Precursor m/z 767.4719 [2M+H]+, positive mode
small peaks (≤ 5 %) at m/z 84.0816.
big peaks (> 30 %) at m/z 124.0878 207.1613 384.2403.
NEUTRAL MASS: 383.2321
FORMULA: C21H29N5O2
SMILES: O(C)c1cc(C)ccc1CNC(=O)N1CCCCC1c1nnc2n1CCCC2
INSTRUMENT: Bruker timsTOF Pro 2
COLLISION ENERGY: stepped 20/40/60 eV
CCS: 273.4
